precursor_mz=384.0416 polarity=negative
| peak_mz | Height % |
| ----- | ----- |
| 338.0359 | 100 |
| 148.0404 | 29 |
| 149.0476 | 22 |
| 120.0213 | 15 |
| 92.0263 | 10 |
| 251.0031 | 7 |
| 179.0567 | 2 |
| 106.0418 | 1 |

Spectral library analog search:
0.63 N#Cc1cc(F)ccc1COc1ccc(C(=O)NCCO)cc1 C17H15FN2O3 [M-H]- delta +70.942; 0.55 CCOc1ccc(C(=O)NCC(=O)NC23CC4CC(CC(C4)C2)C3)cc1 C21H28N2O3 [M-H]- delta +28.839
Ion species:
[M+HCOO]-
Proposed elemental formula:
C16H15Cl2NO3
Which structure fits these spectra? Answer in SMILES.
O=C(NCCO)c1ccc(OCc2ccc(Cl)c(Cl)c2)cc1
MS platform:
Bruker timsTOF Pro 2
Which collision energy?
20/40/60 eV combined
Collision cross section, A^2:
263.3
